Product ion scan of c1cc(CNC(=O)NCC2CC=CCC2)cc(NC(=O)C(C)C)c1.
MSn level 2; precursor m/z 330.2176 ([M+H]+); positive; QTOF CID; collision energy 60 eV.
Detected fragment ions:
Peak m/z	intensity %	ion
67.055	42	C5H7+
77.039	29	C6H5+
79.055	25	C6H7+
91.054	27	C7H7+
93.070	20	C7H9+
95.086	100	C7H11+
105.070	22
106.065	91	C7H8N+
131.011	11
131.086	12
133.097	14
148.112	11	C10H14N+
